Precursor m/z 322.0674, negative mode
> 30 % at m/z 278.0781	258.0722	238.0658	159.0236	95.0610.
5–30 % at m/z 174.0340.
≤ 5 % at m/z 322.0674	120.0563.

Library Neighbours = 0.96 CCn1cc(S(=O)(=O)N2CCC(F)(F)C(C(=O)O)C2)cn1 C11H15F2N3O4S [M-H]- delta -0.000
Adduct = [M-H]-
Formula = C11H15F2N3O4S
Smiles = Cc1nn(C)cc1S(=O)(=O)N1CCC(F)(F)C(C(=O)O)C1
Name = 1-[(1,3-dimethyl-1H-pyrazol-4-yl)sulfonyl]-4,4-difluoropiperidine-3-carboxylic acid
Instrument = Bruker timsTOF Pro 2
Collision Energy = stepped 20/40/60 eV
Ccs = 170.4
